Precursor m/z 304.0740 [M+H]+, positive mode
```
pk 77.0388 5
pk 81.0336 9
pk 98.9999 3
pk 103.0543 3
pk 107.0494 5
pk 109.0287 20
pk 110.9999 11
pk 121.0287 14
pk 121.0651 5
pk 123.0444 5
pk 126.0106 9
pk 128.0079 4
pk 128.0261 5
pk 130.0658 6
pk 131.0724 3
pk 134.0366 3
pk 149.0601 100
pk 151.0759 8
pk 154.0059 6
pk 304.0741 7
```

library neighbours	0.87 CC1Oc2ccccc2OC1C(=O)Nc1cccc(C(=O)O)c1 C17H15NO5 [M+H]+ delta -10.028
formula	C16H14ClNO3
fragments	154.0059 C7H5ClNO+; 151.0759 C9H11O2+; 149.0601 C9H9O2+; 126.0106 C6H5ClN+; 121.0287 C7H5O2+; 110.9999 C6H4Cl+; 109.0287 C6H5O2+; 81.0336 C5H5O+
smiles	CC1Oc2ccccc2OC1C(=O)Nc1cccc(Cl)c1
instrument	Bruker timsTOF Pro 2
collision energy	stepped 20/40/60 eV
ccs	168.1
